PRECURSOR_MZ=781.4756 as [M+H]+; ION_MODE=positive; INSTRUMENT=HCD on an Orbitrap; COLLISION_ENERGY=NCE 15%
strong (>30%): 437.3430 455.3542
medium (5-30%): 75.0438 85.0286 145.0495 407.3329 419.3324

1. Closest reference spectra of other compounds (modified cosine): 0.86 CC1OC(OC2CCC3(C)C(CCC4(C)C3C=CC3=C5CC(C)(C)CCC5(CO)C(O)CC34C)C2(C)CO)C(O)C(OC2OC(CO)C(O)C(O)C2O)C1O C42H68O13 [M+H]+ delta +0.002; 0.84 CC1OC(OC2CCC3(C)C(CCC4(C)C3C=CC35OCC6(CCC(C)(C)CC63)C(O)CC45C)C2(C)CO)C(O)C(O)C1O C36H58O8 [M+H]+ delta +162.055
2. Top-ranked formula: C42H68O13
3. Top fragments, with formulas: 455.3542 C30H47O3+, 437.3430 C30H45O2+, 419.3324 C30H43O+, 407.3329 C29H43O+, 145.0495 C6H9O4+, 85.0286 C4H5O2+, 75.0438 C3H7O2+
4. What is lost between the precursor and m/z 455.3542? C12H22O10
5. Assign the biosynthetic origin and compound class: Terpenoids > Triterpenoids > Oleanane triterpenoids
6. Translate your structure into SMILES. O(C1OC(C)C(O)C(OC2OC(CO)C(O)C(O)C2O)C1O)C1CCC2(C)C(CCC3(C)C2C=CC24OCC5(CCC(C)(C)CC52)C(O)CC34C)C1(C)CO
7. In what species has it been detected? Bupleurum falcatum, Bupleurum chinense, among others
